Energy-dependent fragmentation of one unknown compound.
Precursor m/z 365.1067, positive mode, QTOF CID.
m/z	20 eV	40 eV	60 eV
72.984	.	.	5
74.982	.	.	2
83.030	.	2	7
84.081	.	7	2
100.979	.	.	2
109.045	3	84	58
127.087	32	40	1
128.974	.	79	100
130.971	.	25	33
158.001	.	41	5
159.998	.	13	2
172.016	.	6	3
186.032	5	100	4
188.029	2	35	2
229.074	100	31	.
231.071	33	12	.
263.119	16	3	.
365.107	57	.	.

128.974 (C5H2ClO2+) becomes the base peak at high energy, while 229.074 (C10H14ClN2O2+) holds that role at low energy.
Question: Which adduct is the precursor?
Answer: [M+H]+
Question: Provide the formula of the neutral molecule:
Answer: C18H18ClFN2O3
Question: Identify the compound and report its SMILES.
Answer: O=C(Cc1cccc(F)c1)N1CCCN(C(=O)c2ccc(Cl)o2)CC1
